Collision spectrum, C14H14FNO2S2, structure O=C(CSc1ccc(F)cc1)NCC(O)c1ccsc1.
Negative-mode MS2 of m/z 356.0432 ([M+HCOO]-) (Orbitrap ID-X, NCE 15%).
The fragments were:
44.998  191 / 90.986  67 / 310.039  999
